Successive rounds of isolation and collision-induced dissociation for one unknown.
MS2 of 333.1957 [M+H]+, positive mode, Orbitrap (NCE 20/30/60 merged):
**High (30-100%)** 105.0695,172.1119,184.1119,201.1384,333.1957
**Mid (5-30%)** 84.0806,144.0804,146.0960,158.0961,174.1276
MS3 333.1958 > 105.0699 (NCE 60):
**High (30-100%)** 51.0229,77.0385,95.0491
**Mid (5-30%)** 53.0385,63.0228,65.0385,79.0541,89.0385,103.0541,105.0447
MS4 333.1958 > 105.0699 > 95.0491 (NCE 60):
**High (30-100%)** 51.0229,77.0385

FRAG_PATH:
C22H25N2O+ -(C14H16N2O)-> C8H9+
formula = C22H24N2O
name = 1-(1-ETHYL-1,3,4,6-TETRAHYDRO-5H-AZEPINO[5,4,3-CD]INDOL-5-YL)-2-(2-METHYLPHENYL)-1-ETHANONE
smiles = CCn1cc2c3c(cccc31)CN(C(=O)Cc1ccccc1C)CC2
